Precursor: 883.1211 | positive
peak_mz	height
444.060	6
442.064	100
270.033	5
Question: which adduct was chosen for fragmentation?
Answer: [2M+H]+
Question: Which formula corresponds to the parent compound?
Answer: C19H15N5O4S2
Question: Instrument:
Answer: Bruker timsTOF Pro 2
Question: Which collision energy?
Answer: 20 eV
Question: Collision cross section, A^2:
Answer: 268.4
